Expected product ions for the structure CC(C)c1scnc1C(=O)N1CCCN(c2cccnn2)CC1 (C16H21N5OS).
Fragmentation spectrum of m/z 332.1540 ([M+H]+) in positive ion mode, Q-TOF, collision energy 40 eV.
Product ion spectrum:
major (30-100%):
126.038 [C6H8NS+] 154.033 [C7H8NOS+]
moderate (5-30%):
136.088 [C7H10N3+] 183.059 [C8H11N2OS+] 197.075 [C9H13N2OS+] 211.091 [C10H15N2OS+] 332.155 [C16H22N5OS+]
minor (0-5%):
99.027 108.056 [C5H6N3+] 153.049 [C7H9N2S+] 172.043
CCS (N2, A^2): 172.7
